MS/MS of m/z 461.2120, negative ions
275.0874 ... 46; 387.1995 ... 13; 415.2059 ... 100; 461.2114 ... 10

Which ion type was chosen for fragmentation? [M+HCOO]-
Which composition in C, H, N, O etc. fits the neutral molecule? C21H26F2N6O
Compound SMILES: N#CCCCn1cc(C(=O)NC(c2ccc(F)c(F)c2)C(C)(C)N2CCCC2)nn1
Which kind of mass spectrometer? Bruker timsTOF Pro 2
Energy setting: 20 eV
CCS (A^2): 210.2
